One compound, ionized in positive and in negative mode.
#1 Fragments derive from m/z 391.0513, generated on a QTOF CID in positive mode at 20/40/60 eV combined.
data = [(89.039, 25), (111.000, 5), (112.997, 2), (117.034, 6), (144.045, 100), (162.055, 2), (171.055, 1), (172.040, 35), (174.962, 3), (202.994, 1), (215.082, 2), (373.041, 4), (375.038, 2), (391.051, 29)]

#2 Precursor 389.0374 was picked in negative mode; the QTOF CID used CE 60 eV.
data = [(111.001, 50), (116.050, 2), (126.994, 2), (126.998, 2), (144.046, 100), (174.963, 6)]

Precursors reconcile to 390.0440 from 391.0513 as [M+H]+, 390.0447 from 389.0374 as [M-H]-.
1. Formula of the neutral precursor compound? C18H15ClN2O4S
2. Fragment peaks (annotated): from the [M+H]+ precursor, 373.041 C18H14ClN2O3S+, 174.962 C6H4ClO2S+, 172.040 C10H6NO2+, 144.045 C9H6NO+, 111.000 C6H4Cl+
3. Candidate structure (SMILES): O=C(NCCS(=O)(=O)c1ccc(Cl)cc1)c1cc2ccccc2c(=O)[nH]1
